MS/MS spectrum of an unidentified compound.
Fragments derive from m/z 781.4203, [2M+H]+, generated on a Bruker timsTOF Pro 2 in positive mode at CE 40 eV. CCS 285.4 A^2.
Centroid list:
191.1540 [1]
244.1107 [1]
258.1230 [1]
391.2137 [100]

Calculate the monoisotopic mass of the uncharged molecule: 390.2056
Write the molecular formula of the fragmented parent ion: C46H53N8O4+
Annotated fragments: 391.2137 C23H27N4O2+
Looking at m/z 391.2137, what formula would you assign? C23H27N4O2+
So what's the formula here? C23H26N4O2
RDB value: 13
Structural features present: amide; methoxy; tertiary amine; benzene ring; piperazine; pyrazole
SMILES: COc1ccc(-c2cc(C(=O)N3CCN(C)CC3Cc3ccccc3)[nH]n2)cc1
